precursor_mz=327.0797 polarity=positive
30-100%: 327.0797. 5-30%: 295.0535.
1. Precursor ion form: [M+H]+
2. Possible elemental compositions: C17H14N2O3S (-0.3 ppm), C15H8F2N6O (-1.0 ppm), C12H21Cl2N2O2P (+2.0 ppm), C12H17F2O6P (-2.0 ppm); 43 CHNOPSFCl formulas within 5 ppm
3. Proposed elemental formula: C17H14N2O3S
4. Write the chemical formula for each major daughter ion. 295.0535 C16H11N2O2S+
5. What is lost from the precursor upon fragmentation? CH4O (methanol) to 295.0535
6. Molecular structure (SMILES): Cc1cccc(C(=O)Nc2c(C(=O)OC)sc3ncccc23)c1
7. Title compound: METHYL 3-(3-METHYLBENZAMIDO)THIENO[2,3-B]PYRIDINE-2-CARBOXYLATE
8. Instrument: Orbitrap ID-X
9. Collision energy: 20% (normalized)
